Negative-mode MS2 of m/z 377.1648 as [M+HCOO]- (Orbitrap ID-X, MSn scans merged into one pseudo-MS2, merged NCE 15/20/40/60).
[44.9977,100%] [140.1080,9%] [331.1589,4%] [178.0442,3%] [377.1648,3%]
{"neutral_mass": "332.1671", "formula": "C17H24N4OS", "groups": "amide; pyrrolidine; thiophene; pyrimidine", "smiles": "c1(N2CCC(C(=O)NC(C)(C)C)C2)ncnc2sc(CC)cc12"}
